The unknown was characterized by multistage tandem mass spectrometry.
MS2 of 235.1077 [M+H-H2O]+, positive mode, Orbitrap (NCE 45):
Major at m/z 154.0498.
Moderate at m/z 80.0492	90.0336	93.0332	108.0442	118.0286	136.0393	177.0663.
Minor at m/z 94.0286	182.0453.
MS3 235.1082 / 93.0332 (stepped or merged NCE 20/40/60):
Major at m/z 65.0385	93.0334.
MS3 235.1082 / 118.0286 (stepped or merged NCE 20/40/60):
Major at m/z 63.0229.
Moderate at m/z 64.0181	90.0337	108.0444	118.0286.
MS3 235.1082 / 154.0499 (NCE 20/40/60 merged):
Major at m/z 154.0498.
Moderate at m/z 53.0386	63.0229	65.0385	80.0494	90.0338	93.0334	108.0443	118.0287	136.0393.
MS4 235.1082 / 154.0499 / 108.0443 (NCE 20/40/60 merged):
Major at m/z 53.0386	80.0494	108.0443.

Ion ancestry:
C12H15N2O3+, minus C5H11NO2 gives C7H4NO+
1. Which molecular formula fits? C12H16N2O4
2. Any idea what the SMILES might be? Cc1nc(C(=O)N(C)CC(C)O)ccc1C(=O)O
